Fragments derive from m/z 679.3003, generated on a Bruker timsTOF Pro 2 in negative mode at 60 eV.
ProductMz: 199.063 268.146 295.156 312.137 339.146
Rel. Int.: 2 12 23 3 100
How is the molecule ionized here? [2M-H]-. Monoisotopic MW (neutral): 340.1535. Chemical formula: C18H20N4O3. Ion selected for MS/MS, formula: C36H39N8O6-. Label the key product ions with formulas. 339.146 C18H19N4O3-; 312.137 C17H18N3O3-; 295.156 C17H19N4O-. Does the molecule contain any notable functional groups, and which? carboxylic acid, amide, benzene ring. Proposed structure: O=C(O)C12CCC(C(=O)NCc3cccc(-n4cncn4)c3)(CC1)C2. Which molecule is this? 4-({[3-(1H-1,2,4-triazol-1-yl)phenyl]methyl}carbamoyl)bicyclo[2.2.1]heptane-1-carboxylic acid.
